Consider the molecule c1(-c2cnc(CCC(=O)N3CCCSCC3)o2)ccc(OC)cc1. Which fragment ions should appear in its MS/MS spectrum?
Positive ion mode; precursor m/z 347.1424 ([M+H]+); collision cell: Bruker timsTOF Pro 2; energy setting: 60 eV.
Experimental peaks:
# above 30% of base peak
133.0652
# 5-30%
118.0417 135.0444 188.0712
# below 5%
77.0389 79.0545 90.0445 91.0544 103.0546 105.0702 147.0810
